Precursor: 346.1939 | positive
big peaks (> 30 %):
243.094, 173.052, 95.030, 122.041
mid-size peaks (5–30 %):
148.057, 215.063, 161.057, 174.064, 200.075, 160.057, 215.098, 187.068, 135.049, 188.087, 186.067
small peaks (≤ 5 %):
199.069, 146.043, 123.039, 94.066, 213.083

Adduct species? [M+H]+
Exact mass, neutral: 345.1853
Formulas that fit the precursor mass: C12H24FN9S (+2.0 ppm), C20H28NO2P (+2.5 ppm), C19H24FN3O2 (+4.0 ppm), C13H29F2N3O3S (-9.1 ppm); 39 CHNOPSFCl formulas within 10 ppm
Which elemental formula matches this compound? C19H24FN3O2
Interpreted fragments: 243.094 C14H12FN2O+; 215.098 C13H12FN2+; 215.063 C12H8FN2O+; 200.075 C12H9FN2+; 187.068 C11H8FN2+; 186.067 C10H8N3O+; 173.052 C10H6FN2+; 95.030 C6H4F+
What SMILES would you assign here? CCCC(O)CNC(=O)c1nn(-c2ccc(F)cc2)c2c1CCCC2
Instrument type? Bruker timsTOF Pro 2
CE: 60 eV
